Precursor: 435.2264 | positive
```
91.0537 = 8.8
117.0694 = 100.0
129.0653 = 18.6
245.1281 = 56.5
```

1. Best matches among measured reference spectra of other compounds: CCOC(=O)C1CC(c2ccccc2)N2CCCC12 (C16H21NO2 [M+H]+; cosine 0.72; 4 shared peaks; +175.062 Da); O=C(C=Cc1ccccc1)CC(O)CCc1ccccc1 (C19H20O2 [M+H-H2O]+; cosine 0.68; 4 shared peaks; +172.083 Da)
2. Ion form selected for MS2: [M+H-H2O]+
3. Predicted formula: C26H32N2O5
4. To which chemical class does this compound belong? Peptoid-peptide hybrids
5. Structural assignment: CCOC(=O)C(CCc1ccccc1)NC(C)C(=O)N(CC(=O)O)C1Cc2ccccc2C1
6. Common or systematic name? Delapril
7. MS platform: Orbitrap ID-X
8. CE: NCE 30
